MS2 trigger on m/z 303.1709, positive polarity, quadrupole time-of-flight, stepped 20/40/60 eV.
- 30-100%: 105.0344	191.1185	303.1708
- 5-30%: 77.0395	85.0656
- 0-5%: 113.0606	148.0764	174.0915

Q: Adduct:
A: [M+H]+
Q: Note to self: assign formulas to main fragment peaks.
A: 191.1185 C11H15N2O+, 105.0344 C7H5O+, 85.0656 C5H9O+, 77.0395 C6H5+
Q: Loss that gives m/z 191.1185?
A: C6H8O2
Q: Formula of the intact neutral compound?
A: C17H22N2O3
Q: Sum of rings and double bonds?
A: 8
Q: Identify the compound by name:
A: 1-benzoyl-4-(oxane-4-carbonyl)piperazine
Q: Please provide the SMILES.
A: C1CC(C(=O)N2CCN(C(=O)c3ccccc3)CC2)CCO1
